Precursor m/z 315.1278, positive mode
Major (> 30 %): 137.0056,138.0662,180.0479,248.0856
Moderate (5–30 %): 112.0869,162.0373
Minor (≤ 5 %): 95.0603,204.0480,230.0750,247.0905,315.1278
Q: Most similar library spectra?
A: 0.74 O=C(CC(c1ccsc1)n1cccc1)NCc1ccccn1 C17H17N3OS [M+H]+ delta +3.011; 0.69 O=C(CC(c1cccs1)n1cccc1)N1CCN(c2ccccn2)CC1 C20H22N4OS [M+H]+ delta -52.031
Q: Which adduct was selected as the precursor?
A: [M+H]+
Q: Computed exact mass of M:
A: 314.1201
Q: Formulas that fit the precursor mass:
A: C8H20ClFN8S (+0.3 ppm), C16H18N4OS (+1.2 ppm), C11H13F3N8 (-3.2 ppm); 21 CHNOPSFCl formulas within 5 ppm
Q: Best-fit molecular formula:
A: C16H18N4OS
Q: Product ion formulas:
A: 248.0856 C12H14N3OS+; 180.0479 C9H10NOS+; 162.0373 C9H8NS+; 138.0662 C6H8N3O+; 137.0056 C7H5OS+; 112.0869 C5H10N3+
Q: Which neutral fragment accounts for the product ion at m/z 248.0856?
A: C4H5N
Q: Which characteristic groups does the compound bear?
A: amide; thiophene; pyrazole
Q: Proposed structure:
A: O=C(CC(c1ccsc1)n1cccc1)NCCn1cccn1
Q: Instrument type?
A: Orbitrap ID-X
Q: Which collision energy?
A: NCE 20
